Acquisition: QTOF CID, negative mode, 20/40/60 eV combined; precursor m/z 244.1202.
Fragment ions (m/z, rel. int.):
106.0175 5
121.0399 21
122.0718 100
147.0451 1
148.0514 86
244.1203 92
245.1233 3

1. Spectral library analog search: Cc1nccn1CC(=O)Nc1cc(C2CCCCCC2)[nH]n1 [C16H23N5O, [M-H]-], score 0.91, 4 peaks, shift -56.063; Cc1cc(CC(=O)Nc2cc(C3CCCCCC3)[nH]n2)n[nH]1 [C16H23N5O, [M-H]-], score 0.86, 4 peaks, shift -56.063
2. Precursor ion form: [M-H]-
3. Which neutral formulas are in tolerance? C12H15N5O (-0.7 ppm), C12H23NS2 (+1.2 ppm), C11H19NO5 (+4.7 ppm), C9H16FN5O2 (-5.4 ppm), C11H20ClN3O (-8.2 ppm); 7 CHNOPSFCl formulas within 10 ppm
4. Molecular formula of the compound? C12H15N5O
5. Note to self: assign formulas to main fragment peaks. 148.0514 C7H6N3O-; 122.0718 C6H8N3-; 121.0399 C6H5N2O-
6. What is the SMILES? Cn1ccc(CC(=O)Nc2cc(C3CC3)n[nH]2)n1
7. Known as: N-(3-cyclopropyl-1H-pyrazol-5-yl)-2-(1-methyl-1H-pyrazol-3-yl)acetamide
